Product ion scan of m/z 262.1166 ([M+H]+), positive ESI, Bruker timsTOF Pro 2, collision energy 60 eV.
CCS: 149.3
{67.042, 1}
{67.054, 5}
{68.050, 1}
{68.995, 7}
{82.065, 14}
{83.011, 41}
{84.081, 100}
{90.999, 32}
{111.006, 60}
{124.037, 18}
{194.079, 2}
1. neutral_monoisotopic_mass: 261.1089
2. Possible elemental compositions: C11H14F3N3O (+1.6 ppm), C9H11N9O (+2.6 ppm), C7H16N7O2P (-3.8 ppm); 14 CHNOPSFCl formulas within 10 ppm
3. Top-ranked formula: C11H14F3N3O
4. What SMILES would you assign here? O=C(CC(F)(F)F)N1CCCC1Cn1cccn1
5. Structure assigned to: 3,3,3-trifluoro-1-{2-[(1H-pyrazol-1-yl)methyl]pyrrolidin-1-yl}propan-1-one
